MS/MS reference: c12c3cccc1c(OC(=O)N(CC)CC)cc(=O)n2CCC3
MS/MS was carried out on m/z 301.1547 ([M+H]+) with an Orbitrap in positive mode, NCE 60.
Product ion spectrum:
m=72.044;h=999 = C3H6NO+
m=44.013;h=304
m=100.075;h=234 = C5H10NO+
m=202.086;h=47 = C12H12NO2+
m=174.055;h=20 = C10H8NO2+
